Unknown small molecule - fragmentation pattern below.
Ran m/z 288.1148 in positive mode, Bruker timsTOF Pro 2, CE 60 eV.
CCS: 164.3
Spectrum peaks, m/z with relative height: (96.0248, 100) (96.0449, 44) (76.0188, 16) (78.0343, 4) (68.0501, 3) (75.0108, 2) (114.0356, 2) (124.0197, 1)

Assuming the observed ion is [M+H]+, M is 288.1148 - 1.0073 = 287.1075 Da.
Taking C15H14FN3O2 from the 30 candidates at 10 ppm (+1.8 ppm error, RDBE 10).
Going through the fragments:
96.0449 C5H6NO+, loss of C10H9FN2O
96.0248 C5H3FN+, loss of C10H12N2O2
78.0343 C5H4N+, loss of C10H11FN2O2
68.0501 C4H6N+, loss of C11H9FN2O2
Fragment-to-structure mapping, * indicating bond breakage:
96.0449 *Oc1cccnc1
96.0248 *c1ccc(F)cn1
78.0343 *c1cccnc1
68.0501 *C1CCN(*)C1
Candidate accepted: O=C(c1ccc(F)cn1)N1CCC(Oc2cccnc2)C1, C15H14FN3O2.
